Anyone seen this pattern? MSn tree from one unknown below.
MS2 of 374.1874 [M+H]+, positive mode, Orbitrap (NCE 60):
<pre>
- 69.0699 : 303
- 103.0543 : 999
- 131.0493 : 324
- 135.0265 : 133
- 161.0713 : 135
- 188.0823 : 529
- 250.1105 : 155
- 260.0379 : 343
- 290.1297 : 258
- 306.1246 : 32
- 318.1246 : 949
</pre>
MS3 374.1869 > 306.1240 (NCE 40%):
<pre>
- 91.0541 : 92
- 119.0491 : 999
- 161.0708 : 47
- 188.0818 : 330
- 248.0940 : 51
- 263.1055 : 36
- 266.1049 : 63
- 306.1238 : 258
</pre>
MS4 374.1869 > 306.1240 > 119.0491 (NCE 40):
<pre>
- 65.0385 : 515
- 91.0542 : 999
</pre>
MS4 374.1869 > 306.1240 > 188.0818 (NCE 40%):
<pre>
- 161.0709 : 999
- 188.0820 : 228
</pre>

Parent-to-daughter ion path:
C23H24N3O2+ -(C5H8)-> C18H16N3O2+ -(C10H9N3O)-> C8H7O+
Formula: C23H23N3O2. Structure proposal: COc1ccc(-n2nc(-c3ccc4c(c3)CCC(C)(C)O4)cc2CC#N)cc1.
